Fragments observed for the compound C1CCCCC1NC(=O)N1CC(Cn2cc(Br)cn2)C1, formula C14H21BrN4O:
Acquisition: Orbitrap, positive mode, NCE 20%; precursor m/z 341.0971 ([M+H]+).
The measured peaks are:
{198.987, 6} C7H8BrN2+ / {216.013, 7} C7H11BrN3+ / {241.992, 32} C8H9BrN3O+ / {259.019, 5} C8H12BrN4O+ / {341.097, 100} C14H22BrN4O+
